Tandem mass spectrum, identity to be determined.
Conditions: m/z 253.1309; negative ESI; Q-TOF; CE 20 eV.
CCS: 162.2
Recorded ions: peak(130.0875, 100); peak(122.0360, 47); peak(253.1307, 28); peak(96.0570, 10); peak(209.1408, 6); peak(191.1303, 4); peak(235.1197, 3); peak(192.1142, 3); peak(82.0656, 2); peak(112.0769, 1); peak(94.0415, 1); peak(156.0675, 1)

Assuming [M-H]-, subtracting the adduct gives 253.1309 + 1.0073 = 254.1382 Da for the neutral.
Within 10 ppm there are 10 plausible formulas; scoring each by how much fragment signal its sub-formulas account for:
C11H18N4O3 +1.1 ppm, 98%
C8H19FN4O4 -3.4 ppm, 57%
C9H23N2O4P -5.4 ppm, 57%
Record: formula C11H18N4O3; mass accuracy +1.1 ppm; RDBE 5; chosen by fragment support.
How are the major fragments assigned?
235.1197 C11H15N4O2-, loss of water (H2O)
209.1408 C10H17N4O-, loss of carbon dioxide (CO2)
192.1142 C10H14N3O-, loss of CH3NO2
191.1303 C10H15N4-, loss of CH2O3
130.0875 C6H12NO2-, loss of C5H5N3O
122.0360 C5H4N3O-, loss of C6H13NO2
96.0570 C4H6N3-, loss of C7H11NO3
Annotated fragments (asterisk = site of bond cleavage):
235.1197 *C(=O)C(CCCC)NC(=O)Cc1nc(C)n[nH]1
209.1408 *C(CCCC)NC(=O)Cc1nc(C)n[nH]1
130.0875 *NC(CCCC)C(=O)O
122.0360 *C(=O)Cc1nc(C)n[nH]1
On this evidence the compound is 2-[2-(3-methyl-1H-1,2,4-triazol-5-yl)acetamido]hexanoic acid (C11H18N4O3), SMILES CCCCC(NC(=O)Cc1nc(C)n[nH]1)C(=O)O.
